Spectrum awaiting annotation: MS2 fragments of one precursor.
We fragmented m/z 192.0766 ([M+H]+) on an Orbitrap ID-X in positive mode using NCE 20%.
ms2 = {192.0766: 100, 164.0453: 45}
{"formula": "C9H9N3O2", "smiles": "CCn1nnc2cc(C(=O)O)ccc21"}
